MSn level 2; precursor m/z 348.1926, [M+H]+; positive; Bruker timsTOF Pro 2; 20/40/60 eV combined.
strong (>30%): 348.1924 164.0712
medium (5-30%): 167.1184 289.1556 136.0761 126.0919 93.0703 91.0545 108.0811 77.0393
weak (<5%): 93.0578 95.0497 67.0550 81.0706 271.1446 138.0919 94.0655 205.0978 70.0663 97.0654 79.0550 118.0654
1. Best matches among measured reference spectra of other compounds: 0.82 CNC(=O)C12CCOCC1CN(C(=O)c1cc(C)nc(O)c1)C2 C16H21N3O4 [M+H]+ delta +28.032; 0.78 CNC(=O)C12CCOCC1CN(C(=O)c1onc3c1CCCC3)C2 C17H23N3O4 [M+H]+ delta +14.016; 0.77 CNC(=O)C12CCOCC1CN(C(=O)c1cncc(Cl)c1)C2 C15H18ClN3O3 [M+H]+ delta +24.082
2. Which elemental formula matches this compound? C18H25N3O4
3. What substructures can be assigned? amide, pyridine, pyrrolidine
4. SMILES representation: CNC(=O)C12CCOCC1CN(C(=O)c1cc(O)nc(C(C)C)c1)C2
